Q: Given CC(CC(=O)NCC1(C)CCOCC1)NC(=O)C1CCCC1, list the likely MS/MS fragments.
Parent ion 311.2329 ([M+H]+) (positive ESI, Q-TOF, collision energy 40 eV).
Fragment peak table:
69.0704:252[C5H9+] 86.0606:797[C4H8NO+] 95.0859:507[C7H11+] 97.0651:428[C6H9O+] 113.0966:640[C7H13O+] 114.0916:489[C6H12NO+] 130.1230:379[C7H16NO+] 140.1074:491[C8H14NO+] 172.1338:999[C9H18NO2+] 182.1179:351[C10H16NO2+] 198.1491:291[C11H20NO2+] 215.1757:264[C11H23N2O2+]
CCS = 183.1
